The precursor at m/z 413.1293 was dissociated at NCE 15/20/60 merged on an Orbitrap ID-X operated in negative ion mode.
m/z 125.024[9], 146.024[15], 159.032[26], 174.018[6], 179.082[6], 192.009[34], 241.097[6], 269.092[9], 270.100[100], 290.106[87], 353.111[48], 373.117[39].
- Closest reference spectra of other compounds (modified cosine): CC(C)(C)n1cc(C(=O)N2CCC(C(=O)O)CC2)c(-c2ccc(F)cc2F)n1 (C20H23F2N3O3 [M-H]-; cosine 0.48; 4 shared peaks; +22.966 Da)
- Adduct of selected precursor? [M-H]-
- Predicted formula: C17H20F6N2O3
- What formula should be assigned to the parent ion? C17H19F6N2O3-
- Formula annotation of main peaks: 373.117 C17H17F4N2O3-, 353.111 C17H16F3N2O3-
- So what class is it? Benzoic acids and derivatives
- Annotation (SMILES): O=C(NCC1CCCCN1)c1cc(OCC(F)(F)F)ccc1OCC(F)(F)F
- Title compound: flecainide
